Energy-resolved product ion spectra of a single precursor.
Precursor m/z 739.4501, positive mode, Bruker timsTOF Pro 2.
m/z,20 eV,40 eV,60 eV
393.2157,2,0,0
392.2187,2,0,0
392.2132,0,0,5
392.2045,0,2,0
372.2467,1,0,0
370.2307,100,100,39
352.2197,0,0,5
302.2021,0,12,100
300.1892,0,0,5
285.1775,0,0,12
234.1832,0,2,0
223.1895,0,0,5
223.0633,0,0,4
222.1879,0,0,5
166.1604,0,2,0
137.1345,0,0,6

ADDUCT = [2M+H]+
FORMULA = C22H28FN3O
SMILES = N#Cc1c(F)cccc1N1CCC(C2CCCCCN2C(=O)C2CC2)CC1
